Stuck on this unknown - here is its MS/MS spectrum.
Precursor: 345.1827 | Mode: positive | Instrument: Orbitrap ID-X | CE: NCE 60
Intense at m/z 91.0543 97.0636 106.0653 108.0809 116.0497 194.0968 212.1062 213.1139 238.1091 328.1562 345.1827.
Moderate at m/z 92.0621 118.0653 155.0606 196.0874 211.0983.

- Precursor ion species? [M+H]+
- Candidate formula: C20H20N6
- Output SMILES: Cc1ccc(Nc2nc(Nc3ccccc3C)c3cnn(C)c3n2)cc1
